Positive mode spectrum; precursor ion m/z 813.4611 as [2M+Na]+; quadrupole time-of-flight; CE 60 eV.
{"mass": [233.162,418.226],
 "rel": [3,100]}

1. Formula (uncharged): C19H33N5O2S
2. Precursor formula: C38H66N10NaO4S2+
3. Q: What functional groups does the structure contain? amide; tertiary amine; piperidine
4. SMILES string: CC(C)(C)C(=O)NCC1CCCN(CC(=O)Nc2nnc(C(C)(C)C)s2)C1
